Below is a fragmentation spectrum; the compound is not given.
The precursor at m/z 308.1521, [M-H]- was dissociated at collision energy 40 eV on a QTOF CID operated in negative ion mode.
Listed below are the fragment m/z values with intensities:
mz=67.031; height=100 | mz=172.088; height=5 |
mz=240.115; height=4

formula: C17H19N5O
smiles: Cc1ccccc1-n1nccc1NC(=O)CCCn1cccn1
